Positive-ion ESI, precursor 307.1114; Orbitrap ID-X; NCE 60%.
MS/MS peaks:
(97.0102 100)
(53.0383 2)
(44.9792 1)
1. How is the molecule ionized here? [M+H]+
2. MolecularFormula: C15H18N2O3S
3. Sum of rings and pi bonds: 8
4. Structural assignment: COCCN(Cc1ccsc1)C(=O)c1cc(C2CC2)on1
